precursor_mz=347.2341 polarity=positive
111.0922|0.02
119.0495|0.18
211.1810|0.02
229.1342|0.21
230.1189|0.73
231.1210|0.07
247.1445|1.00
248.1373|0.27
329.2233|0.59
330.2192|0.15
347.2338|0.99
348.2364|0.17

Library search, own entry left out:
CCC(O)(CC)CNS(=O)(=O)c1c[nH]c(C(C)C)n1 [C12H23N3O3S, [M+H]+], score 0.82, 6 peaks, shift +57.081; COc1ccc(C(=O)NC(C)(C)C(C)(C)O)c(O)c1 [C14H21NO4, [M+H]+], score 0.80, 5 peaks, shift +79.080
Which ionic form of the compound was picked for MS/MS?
[M+H]+
Formula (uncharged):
C20H30N2O3
Losses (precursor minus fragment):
H2O (water) to 329.2233
What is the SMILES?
CCC(C)(CCO)NC(=O)C1CCCN(C(=O)c2ccc(C)cc2)C1
Instrument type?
Bruker timsTOF Pro 2
Collision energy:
20 eV
